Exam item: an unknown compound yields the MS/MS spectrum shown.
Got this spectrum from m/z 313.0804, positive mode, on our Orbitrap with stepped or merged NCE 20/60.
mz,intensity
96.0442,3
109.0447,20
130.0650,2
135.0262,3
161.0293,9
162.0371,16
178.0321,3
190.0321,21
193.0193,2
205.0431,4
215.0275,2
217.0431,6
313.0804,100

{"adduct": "[M+H]+", "formula": "C17H13FN2OS", "groups": "amide, benzene ring, pyridine, thiophene, aryl fluoride", "smiles": "O=C(NCc1ccc(F)cc1)c1ccc(-c2ccsc2)nc1", "name": "N-[(4-FLUOROPHENYL)METHYL]-6-(THIOPHEN-3-YL)PYRIDINE-3-CARBOXAMIDE"}
